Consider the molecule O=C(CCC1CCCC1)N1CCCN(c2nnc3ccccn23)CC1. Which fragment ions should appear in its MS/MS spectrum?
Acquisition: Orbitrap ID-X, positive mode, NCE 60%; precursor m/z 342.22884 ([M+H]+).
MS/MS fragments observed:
55.05410 ... 4.4 (C4H7+) | 56.04934 ... 2.8 (C3H6N+)
58.06496 ... 3.1 (C3H8N+) | 79.05399 ... 11.0 (C6H7+)
81.06965 ... 2.0 (C6H9+) | 93.04454 ... 5.0
107.08526 ... 2.6 (C8H11+) | 120.05535 ... 3.4 (C6H6N3+)
135.06627 ... 4.3 (C6H7N4+) | 147.06627 ... 8.6 (C7H7N4+)
159.06615 ... 2.2 (C8H7N4+) | 161.08192 ... 17.8 (C8H9N4+)
175.09767 ... 16.3 (C9H11N4+) | 190.10831 ... 4.4 (C9H12N5+)
218.13982 ... 100.0 (C11H16N5+)
